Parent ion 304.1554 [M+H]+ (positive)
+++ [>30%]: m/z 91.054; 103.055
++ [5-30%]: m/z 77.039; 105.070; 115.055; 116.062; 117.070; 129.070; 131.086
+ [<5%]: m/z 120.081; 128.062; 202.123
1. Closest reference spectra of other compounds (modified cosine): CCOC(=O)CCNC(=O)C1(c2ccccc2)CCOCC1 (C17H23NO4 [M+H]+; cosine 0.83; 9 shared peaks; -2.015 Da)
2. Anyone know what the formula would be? C17H21NO4
3. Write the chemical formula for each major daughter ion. 115.055 C9H7+; 103.055 C8H7+; 91.054 C7H7+
4. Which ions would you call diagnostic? 77.039 = phenyl
5. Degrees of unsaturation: 8
6. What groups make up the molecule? carboxylic acid, amide, alcohol, benzene ring, piperidine
7. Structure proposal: c1cccc(C2(C(=O)N3CCC(O)(C(=O)O)CC3)CCC2)c1
8. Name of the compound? 4-hydroxy-1-(1-phenylcyclobutanecarbonyl)piperidine-4-carboxylic acid
9. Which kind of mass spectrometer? Bruker timsTOF Pro 2
10. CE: 60 eV
